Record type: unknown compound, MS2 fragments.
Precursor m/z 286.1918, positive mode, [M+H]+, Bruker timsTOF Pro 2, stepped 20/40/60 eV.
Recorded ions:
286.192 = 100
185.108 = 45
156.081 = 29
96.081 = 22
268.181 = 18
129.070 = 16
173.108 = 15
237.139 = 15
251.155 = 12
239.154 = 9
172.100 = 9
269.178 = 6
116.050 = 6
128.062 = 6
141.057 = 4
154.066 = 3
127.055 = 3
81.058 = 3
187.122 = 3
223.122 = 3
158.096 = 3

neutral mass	285.1841
precursor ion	C17H24N3O+
fragments	268.181 C17H22N3+, 185.108 C12H13N2+, 173.108 C11H13N2+, 156.081 C11H10N+, 96.081 C6H10N+
neutral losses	H2O (water) to 268.181
formula	C17H23N3O
rdbe	8
groups	alcohol, primary amine, aniline nitrogen, benzene ring, pyridine, piperidine
smiles	Cc1ccc2c(C)cc(N3CCC(O)(CN)CC3)nc2c1
name	4-(aminomethyl)-1-(4,7-dimethylquinolin-2-yl)piperidin-4-ol
